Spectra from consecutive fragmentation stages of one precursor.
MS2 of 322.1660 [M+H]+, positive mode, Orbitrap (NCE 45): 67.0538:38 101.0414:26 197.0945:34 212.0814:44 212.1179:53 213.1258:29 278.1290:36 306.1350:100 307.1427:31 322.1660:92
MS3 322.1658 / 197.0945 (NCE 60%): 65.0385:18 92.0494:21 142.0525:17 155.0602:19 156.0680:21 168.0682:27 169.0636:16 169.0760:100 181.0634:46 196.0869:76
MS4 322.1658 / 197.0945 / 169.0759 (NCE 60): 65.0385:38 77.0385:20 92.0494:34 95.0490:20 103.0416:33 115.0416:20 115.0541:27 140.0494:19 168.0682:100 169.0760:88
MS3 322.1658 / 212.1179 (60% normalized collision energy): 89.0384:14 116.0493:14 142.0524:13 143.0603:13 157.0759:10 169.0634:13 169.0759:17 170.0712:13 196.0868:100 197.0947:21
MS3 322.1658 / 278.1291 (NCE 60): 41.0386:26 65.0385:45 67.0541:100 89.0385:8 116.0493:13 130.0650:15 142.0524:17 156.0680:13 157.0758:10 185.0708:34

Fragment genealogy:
C18H20N5O+, minus C6H9N2O gives C12H11N3+, minus CH2N gives C11H9N2+
C18H20N5O+, minus C5H6N2O gives C13H14N3+
C18H20N5O+, minus CH4N2 gives C17H16N3O+
What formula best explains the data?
C18H19N5O
SMILES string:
Cc1ccc(Oc2ccc(Nc3cc(C(C)C)ncn3)cc2)nn1
